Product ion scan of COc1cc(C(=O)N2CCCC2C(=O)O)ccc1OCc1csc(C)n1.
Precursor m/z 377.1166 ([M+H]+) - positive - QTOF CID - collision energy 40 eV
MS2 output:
70.995;14 | 112.022;100 | 114.018;5 | 151.039;6 | 219.035;3
247.030;4 | 262.053;10
CCS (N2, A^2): 188.9
